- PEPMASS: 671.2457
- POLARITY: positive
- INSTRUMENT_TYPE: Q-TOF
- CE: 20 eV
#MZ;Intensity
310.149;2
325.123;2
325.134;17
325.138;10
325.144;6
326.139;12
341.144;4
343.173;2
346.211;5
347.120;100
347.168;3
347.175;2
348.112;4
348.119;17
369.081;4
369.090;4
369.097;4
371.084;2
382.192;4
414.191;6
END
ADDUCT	[2M+Na]+
FORMULA	C16H18F2N2O3
